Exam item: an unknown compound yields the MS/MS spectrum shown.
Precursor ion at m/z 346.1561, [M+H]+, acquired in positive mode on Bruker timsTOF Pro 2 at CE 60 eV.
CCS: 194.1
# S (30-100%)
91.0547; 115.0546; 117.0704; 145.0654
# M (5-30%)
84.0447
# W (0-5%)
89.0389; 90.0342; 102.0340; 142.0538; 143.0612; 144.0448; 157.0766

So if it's [M+H]+, the molecule itself is 346.1561 - 1.0073 = 345.1488 Da.
formula_candidates=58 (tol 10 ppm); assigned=C21H19N3O2; error=+3.2 ppm; rdbe=14
Fragment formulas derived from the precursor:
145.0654 C10H9O+, loss of C11H11N3O
117.0704 C9H9+, loss of C12H11N3O2
115.0546 C9H7+, loss of C12H13N3O2
91.0547 C7H7+, loss of C14H13N3O2; benzyl/tropylium
Rough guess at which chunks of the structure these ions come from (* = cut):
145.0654 *C(=O)c1ccc2c(c1)CCC2
117.0704 *c1ccc2c(c1)CCC2
115.0546 *c1ccc2c(c1)CCC2
Which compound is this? N-[3-(4-methyl-6-oxo-1,6-dihydropyrimidin-2-yl)phenyl]-2,3-dihydro-1H-indene-5-carboxamide, C21H19N3O2, SMILES c1(C)cc(=O)[nH]c(-c2cccc(NC(=O)c3ccc4c(c3)CCC4)c2)n1.
